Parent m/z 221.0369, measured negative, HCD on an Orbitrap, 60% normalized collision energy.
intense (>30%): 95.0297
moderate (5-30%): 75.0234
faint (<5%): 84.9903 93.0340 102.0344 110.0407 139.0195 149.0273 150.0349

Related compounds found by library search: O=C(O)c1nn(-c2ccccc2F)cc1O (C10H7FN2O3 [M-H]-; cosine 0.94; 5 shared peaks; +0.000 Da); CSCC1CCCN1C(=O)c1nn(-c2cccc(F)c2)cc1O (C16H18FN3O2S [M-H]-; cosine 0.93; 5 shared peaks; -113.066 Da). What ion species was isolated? [M-H]-. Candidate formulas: C10H7FN2O3 (+0.5 ppm), C12H11ClO2 (-2.6 ppm), C7H8F2N2O4 (-4.7 ppm); 11 CHNOPSFCl formulas within 5 ppm. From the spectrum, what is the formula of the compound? C10H7FN2O3. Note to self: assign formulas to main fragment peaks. 95.0297 C6H4F-; 75.0234 C6H3-. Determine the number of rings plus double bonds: 8. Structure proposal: O=C(O)c1nn(-c2cccc(F)c2)cc1O.
